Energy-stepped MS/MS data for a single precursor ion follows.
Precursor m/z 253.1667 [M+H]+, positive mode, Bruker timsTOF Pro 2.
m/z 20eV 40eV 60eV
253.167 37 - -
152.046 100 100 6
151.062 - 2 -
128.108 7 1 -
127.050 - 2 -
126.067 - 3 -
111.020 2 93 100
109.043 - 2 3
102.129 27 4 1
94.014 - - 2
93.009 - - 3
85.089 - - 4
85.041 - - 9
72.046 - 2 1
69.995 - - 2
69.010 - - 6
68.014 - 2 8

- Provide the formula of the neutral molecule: C12H20N4O2
- Propose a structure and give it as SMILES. CCN(CC(C)C)C(=O)Nc1cc(OC)ncn1
